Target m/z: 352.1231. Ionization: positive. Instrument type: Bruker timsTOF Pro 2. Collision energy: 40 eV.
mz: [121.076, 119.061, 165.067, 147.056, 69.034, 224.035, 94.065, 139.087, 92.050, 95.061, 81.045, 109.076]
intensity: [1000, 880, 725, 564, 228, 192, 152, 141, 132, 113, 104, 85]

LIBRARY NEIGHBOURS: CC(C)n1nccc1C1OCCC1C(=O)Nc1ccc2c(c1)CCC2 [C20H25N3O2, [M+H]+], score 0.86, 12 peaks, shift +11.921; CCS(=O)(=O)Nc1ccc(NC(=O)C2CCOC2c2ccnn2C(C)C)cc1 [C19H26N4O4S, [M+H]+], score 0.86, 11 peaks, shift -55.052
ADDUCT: [M+H]+
FORMULA: C17H19ClFN3O2
SMILES: c1(C2OCCC2C(=O)Nc2ccc(F)c(Cl)c2)ccnn1C(C)C
